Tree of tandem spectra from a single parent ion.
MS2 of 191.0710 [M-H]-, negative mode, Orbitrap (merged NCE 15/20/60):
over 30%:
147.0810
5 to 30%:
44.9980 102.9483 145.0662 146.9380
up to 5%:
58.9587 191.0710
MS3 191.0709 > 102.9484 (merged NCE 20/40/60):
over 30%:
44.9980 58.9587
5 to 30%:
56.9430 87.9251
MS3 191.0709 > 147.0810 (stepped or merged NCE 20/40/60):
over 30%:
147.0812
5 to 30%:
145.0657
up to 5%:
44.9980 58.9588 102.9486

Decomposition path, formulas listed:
C11H11O3- -(CO2)-> C10H11O-
Question: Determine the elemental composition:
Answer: C11H12O3
Question: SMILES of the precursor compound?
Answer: Cc1cc2c(cc1C)C(C(=O)O)CO2
